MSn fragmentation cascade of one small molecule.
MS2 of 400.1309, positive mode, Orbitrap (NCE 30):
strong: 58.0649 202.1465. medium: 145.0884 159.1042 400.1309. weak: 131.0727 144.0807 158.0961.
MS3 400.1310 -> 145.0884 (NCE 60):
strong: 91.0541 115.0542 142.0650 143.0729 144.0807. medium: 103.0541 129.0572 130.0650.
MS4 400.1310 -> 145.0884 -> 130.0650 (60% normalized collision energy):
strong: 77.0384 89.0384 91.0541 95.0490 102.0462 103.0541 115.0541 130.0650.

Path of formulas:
C18H21F3N3O2S+ -(C8H10F3N2O2S)-> C10H11N+ -(CH3)-> C9H8N+
Question: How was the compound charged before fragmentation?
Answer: [M+H]+
Question: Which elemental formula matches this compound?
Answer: C18H20F3N3O2S
Question: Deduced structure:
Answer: Cc1ccc2c(c1)C1CN(C)CCC1N2S(=O)(=O)c1c[nH]c(C(F)(F)F)c1
